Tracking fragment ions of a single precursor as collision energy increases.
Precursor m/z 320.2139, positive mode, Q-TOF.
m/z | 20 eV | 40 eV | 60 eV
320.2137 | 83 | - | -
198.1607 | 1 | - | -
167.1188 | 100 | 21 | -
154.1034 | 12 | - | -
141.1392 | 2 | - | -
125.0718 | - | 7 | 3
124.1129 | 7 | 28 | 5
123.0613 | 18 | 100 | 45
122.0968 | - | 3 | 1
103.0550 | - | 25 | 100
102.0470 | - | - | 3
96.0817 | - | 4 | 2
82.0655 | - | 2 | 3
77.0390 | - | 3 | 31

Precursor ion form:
[M+H]+
Formula:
C18H26FN3O
SMILES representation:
CC(c1ccccc1F)N(C)C(=O)NC1CCN(CC=C)CC1
